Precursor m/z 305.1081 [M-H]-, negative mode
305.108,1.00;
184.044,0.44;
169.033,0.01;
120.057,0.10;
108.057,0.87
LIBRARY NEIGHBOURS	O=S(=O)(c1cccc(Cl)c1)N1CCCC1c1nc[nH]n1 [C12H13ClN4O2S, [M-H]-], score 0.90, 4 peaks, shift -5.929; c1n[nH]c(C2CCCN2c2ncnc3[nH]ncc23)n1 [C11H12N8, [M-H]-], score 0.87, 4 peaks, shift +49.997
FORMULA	C14H18N4O2S
PRECURSOR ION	C14H17N4O2S-
SMILES	Cc1ccc(S(=O)(=O)N2CCCC2c2ncn[nH]2)c(C)c1
NAME	5-[(2S)-1-(2,4-dimethylbenzenesulfonyl)pyrrolidin-2-yl]-1H-1,2,4-triazole
INSTRUMENT	Bruker timsTOF Pro 2
COLLISION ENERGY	20 eV
CCS	166.6
